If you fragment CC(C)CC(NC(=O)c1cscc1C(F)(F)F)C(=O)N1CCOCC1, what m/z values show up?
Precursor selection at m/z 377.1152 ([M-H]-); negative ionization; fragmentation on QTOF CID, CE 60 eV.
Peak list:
ABUNDANT (over 30%): 150.984 [C5H2F3S-], 80.980 [C4HS-], 130.977 [C5HF2S-], 110.971 [C5FS-]
LOW ABUNDANCE (up to 5%): 199.998 [C8H4F2NOS-]
CCS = 191.1
